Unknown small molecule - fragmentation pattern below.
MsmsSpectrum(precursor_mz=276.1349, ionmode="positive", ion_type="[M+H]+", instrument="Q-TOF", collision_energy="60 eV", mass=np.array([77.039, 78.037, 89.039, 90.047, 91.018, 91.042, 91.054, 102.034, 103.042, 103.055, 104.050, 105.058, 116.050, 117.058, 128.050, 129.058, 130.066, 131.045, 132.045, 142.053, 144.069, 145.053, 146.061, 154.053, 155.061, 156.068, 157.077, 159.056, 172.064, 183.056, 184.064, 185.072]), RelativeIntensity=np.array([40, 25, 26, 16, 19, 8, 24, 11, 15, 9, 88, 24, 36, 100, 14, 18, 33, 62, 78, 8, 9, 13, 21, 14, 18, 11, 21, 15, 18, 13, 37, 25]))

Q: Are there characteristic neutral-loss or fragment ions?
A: 77.039 = phenyl
Q: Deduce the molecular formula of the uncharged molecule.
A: C14H17N3O3
Q: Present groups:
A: lactam, methoxy, aniline nitrogen, benzene ring
Q: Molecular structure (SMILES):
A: COCc1nc2cc(NC3CCN(C)C3=O)ccc2o1
